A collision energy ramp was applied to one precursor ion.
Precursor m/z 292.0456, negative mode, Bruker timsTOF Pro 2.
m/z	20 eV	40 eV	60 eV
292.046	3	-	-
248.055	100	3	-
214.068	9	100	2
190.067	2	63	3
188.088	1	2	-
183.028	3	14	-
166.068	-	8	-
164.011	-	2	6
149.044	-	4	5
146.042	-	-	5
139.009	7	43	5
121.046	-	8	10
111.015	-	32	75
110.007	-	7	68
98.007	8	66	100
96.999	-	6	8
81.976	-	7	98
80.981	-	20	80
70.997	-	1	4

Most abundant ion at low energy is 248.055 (C13H11FNOS-); at high energy it is 98.007 (C4H4NS-).
Adduct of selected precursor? [M-H]-. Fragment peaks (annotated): 248.055 C13H11FNOS-; 139.009 C6H5NOS-; 110.007 C5H4NS-; 98.007 C4H4NS-; 80.981 C4HS-. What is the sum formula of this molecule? C14H12FNO3S. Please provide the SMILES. O=C(CCc1ccc(F)cc1)Nc1cc(C(=O)O)cs1.
